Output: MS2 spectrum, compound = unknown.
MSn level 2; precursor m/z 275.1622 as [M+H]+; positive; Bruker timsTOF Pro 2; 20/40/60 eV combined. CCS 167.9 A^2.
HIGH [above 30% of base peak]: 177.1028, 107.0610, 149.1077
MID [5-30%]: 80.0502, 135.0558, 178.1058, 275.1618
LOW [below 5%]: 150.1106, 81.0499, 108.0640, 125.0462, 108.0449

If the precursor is [M+H]+, then M = 275.1622 - 1.0073 = 274.1549 Da.
15 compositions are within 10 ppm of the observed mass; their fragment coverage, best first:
C13H18N6O +2.6 ppm, 94%
C10H19FN6O2 -1.6 ppm, 47%
C11H23N4O2P -3.4 ppm, 47%
C10H22N6OS -9.7 ppm, 46%
C15H27ClS +9.9 ppm, 31%
Record: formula C13H18N6O; mass accuracy +2.6 ppm; RDBE 8; chosen by fragment support.
Fragment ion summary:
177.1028 C10H13N2O+, loss of C3H6N4
149.1077 C9H13N2+, loss of C4H6N4O
135.0558 C7H7N2O+, loss of C6H12N4
107.0610 C6H7N2+, loss of C7H12N4O
Identified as n1ncn(C)c1NC(=O)c1cnn(CCC)c1C1CC1 (molecular formula C13H18N6O).
